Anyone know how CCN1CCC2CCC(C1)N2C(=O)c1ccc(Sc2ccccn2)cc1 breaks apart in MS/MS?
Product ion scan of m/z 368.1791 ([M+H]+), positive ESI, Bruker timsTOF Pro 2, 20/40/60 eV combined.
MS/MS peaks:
strong (>30%): 214.0333 [C12H8NOS+] 368.1816 [C21H26N3OS+] 186.0377 [C11H8NS+]
medium (5-30%): 91.0538 [C7H7+] 154.0662 [C11H8N+] 216.0298
weak (<5%): 153.1399 [C9H17N2+] 115.0533 106.0637 [C7H8N+] 86.0976 [C5H12N+]
